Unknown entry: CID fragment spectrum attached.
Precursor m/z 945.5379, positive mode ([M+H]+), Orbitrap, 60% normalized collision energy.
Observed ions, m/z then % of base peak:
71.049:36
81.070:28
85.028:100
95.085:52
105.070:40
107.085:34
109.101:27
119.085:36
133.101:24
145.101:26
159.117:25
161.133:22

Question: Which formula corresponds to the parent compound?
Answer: C48H80O18
Question: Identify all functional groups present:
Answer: alcohol, glycoside
Question: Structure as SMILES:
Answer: C12CC=C3C4CC(C)(C)CCC4(CO)C(O)CC3(C)C1(C)CCC1C(C)(CO)C(OC3OC(COC4OC(CO)C(O)C(O)C4O)C(OC4OC(C)C(O)C(O)C4O)C(O)C3O)CCC12C
Question: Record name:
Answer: Nepasaikosaponin k
